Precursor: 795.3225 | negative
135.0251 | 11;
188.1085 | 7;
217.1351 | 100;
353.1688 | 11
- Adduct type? [2M-H]-
- Give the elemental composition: C22H23FN2O4
- Major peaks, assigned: 217.1351 C13H17N2O-; 188.1085 C12H14NO-; 135.0251 C8H4FO-
- Structure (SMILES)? O=C(NC(C(=O)O)c1ccccc1)C1CCCN(C(=O)Cc2ccc(F)cc2)C1
- Which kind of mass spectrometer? Bruker timsTOF Pro 2
- Energy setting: 60 eV
- CCS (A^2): 273.6
